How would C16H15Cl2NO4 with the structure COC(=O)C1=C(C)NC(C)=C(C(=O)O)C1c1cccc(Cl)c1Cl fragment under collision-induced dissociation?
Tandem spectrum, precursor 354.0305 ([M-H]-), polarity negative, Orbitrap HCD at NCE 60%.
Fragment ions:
30-100%: [164.071, 150.055, 149.047, 105.058]
5-30%: [108.045]
0-5%: [136.039, 79.018]
